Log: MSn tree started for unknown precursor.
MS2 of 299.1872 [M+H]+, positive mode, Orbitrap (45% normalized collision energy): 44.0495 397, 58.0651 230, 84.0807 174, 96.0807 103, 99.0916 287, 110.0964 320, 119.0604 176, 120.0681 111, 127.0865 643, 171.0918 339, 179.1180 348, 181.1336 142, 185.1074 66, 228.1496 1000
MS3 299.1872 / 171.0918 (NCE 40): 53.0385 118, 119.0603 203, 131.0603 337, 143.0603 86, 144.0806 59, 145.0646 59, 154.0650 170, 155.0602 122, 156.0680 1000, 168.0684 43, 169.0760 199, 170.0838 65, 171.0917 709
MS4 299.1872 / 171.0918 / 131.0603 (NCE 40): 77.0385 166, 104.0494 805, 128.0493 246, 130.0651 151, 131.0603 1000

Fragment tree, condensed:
C17H23N4O+, minus C6H12N2O gives C11H11N2+, minus C3H4 gives C8H7N2+
Formula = C17H22N4O
Smiles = CN1CCC(N2CCC(c3c[nH]c4ncccc34)CC2)C1=O
